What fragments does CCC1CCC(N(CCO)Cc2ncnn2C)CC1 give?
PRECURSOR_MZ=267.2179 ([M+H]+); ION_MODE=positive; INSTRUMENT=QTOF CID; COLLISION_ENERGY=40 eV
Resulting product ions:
Mass | Relative
--- | ---
74.061 | 100
69.071 | 58
184.171 | 52
84.057 | 28
111.118 | 26
114.092 | 8
88.077 | 2
CCS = 167.0
